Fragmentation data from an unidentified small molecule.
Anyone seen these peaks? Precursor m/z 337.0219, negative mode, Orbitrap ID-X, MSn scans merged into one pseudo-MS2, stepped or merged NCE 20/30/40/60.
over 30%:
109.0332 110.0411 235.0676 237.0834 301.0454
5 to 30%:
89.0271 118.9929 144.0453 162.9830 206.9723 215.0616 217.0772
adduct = [M+Cl]-
formula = C15H11FN2O2S
smiles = O=S(=O)(Nc1cccc(F)c1)c1ccc2ncccc2c1
